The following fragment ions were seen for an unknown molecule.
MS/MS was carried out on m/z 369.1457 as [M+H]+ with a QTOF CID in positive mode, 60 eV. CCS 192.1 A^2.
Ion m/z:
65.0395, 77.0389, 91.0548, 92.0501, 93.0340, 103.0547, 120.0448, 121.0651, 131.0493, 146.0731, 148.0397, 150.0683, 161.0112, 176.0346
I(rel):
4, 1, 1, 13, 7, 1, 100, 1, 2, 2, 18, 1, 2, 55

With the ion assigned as [M+H]+, the free molecule has mass 369.1457 - 1.0073 = 368.1384.
There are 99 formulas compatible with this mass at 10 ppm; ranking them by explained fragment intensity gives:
C17H21FN2O6 +0.2 ppm, 100%
C13H20N8O3S +1.4 ppm, 100%
C11H22F2N8S2 +2.0 ppm, 100%
C20H20N2O5 +3.3 ppm, 100%
C18H17FN6O2 -3.5 ppm, 100%
Coverage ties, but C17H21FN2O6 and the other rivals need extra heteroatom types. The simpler C20H20N2O5 is right (+3.3 ppm; RDBE 12).
Annotated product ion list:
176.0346 C9H6NO3+, loss of C11H15NO2
148.0397 C8H6NO2+, loss of C12H15NO3
120.0448 C7H6NO+, loss of C13H15NO4
93.0340 C6H5O+, loss of C14H16N2O4
92.0501 C6H6N+, loss of C14H15NO5
Each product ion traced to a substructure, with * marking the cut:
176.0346 *C(=O)c1cccc2c1oc(=O)n2C
148.0397 *c1cccc2c1oc(=O)n2C
Here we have 7-(6,7-dimethoxy-1,2,3,4-tetrahydroisoquinoline-2-carbonyl)-3-methyl-2,3-dihydro-1,3-benzoxazol-2-one, C20H20N2O5, whose SMILES is n1(C)c(=O)oc2c(C(=O)N3CCc4cc(OC)c(OC)cc4C3)cccc21.
